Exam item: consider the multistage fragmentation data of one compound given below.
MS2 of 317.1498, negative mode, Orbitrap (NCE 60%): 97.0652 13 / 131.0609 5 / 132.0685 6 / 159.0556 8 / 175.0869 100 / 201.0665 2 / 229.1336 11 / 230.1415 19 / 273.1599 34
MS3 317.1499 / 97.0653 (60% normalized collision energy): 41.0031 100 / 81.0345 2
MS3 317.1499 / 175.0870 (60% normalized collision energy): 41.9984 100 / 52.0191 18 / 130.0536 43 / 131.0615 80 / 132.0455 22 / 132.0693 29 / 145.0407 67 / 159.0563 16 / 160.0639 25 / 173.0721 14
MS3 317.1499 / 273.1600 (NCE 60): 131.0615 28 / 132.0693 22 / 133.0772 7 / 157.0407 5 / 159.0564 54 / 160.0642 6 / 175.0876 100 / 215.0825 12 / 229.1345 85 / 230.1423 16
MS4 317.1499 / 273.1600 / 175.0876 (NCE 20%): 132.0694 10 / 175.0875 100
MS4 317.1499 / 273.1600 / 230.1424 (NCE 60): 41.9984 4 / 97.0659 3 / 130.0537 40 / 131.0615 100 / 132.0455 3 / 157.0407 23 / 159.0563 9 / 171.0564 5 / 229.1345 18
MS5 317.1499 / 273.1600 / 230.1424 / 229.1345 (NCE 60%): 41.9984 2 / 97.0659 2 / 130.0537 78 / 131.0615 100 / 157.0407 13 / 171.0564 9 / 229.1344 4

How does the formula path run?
C17H21N2O4-, minus C11H12N2O3 gives C6H9O-
C17H21N2O4-, minus C7H10O3 gives C10H11N2O-
C17H21N2O4-, minus CO2 gives C16H21N2O2-, minus C6H10O gives C10H11N2O-
C17H21N2O4-, minus CO2 gives C16H21N2O2-, minus C2H3O gives C14H18N2O-, minus H gives C14H17N2O-
What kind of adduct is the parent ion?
[M-H]-
Neutral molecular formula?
C17H22N2O4
What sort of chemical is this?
Organoheterocyclic compounds > Indoles and derivatives
Any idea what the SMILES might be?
CC(=O)N1CCc2cc(NC(=O)CC(C)(C)CC(=O)O)ccc21
